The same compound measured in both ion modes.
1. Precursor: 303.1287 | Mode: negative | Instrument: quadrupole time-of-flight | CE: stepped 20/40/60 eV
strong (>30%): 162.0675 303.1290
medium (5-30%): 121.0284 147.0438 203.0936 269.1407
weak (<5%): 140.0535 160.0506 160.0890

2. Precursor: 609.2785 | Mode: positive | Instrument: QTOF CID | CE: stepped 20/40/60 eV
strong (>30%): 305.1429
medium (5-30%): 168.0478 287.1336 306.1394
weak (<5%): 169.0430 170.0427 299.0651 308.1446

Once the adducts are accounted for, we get 304.1360 from 303.1287 as [M-H]-; 304.1356 from 609.2785 as [2M+H]+.
{"formula": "C15H20N4OS", "fragments": "from the [2M+H]+ precursor, 305.1429 C15H21N4OS+; 287.1336 C15H19N4S+; 168.0478 C8H10NOS+", "smiles": "CC(C)Cc1nc(C(=O)Nc2cc(C3CC3C)n[nH]2)cs1"}
